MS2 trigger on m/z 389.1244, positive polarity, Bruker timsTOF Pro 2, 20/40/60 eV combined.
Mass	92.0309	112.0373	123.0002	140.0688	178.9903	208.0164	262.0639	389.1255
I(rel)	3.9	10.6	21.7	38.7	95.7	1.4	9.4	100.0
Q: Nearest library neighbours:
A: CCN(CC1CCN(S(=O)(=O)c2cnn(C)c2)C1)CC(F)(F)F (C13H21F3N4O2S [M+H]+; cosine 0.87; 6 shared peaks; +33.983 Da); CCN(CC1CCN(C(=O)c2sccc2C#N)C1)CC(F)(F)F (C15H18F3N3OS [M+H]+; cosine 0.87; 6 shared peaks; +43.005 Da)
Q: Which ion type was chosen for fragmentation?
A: [M+H]+
Q: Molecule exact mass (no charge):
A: 388.1165
Q: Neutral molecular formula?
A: C18H20ClF3N2O2
Q: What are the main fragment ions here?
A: 262.0639 C14H13ClNO2+, 178.9903 C9H4ClO2+, 140.0688 C5H9F3N+, 112.0373 C3H5F3N+, 92.0309 C3H4F2N+
Q: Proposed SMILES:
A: O=C(c1cc2cc(Cl)ccc2o1)N1CCC(CN(CC)CC(F)(F)F)C1
Q: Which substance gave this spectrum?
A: {[1-(5-chloro-1-benzofuran-2-carbonyl)pyrrolidin-3-yl]methyl}(ethyl)(2,2,2-trifluoroethyl)amine
